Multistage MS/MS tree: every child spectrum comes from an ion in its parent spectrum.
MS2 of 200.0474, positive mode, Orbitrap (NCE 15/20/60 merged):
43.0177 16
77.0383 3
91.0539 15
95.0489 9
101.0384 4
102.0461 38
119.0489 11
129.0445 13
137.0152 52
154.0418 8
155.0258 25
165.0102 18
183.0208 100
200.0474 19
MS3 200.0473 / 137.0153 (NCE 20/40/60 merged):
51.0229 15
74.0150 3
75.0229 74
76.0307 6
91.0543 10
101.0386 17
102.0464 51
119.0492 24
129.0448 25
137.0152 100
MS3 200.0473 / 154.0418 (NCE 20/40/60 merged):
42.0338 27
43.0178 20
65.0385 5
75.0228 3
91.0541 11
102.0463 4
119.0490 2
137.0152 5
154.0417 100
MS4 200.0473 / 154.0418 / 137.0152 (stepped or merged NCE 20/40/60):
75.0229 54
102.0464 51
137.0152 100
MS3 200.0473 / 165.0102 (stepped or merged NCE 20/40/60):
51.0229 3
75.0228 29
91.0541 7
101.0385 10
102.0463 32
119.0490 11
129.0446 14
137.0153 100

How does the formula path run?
C9H11ClNO2+, minus CH5NO2 gives C8H6Cl+
C9H11ClNO2+, minus CH2O2 gives C8H9ClN+, minus H3N gives C8H6Cl+
C9H11ClNO2+, minus H5NO gives C9H6ClO+
Adduct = [M+H]+
Formula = C9H10ClNO2
Class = Organic acids and derivatives > Carboxylic acids and derivatives
Smiles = CC(N)(C(=O)O)c1ccccc1Cl
Name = 2-Amino-2-(2-chlorophenyl)propanoic acid
